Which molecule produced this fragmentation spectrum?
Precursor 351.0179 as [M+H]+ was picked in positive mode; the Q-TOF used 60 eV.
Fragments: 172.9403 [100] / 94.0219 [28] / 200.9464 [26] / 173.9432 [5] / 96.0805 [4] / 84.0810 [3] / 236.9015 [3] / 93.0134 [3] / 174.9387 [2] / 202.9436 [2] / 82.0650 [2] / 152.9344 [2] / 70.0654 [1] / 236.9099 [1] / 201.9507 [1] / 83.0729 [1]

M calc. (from [M+H]+): 351.0179 - 1.0073 = 350.0106 Da
Elemental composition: C12H16BrFN2O2S, +1.8 ppm, RDBE 5.
Main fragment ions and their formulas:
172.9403 C6H3BrF+, loss of C6H14N2O2S
96.0805 C6H10N+, loss of C6H7BrFNO2S
94.0219 C6H3F+, loss of C6H14BrN2O2S
84.0810 C5H10N+, loss of C7H7BrFNO2S
Interpreted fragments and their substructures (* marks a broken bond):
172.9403 *c1ccc(F)c(Br)c1
96.0805 *CCCC(*)CNC
94.0219 *c1ccc(F)c(*)c1
Compound: CNCC1CCCN1S(=O)(=O)c1ccc(F)c(Br)c1; Formula: C12H16BrFN2O2S
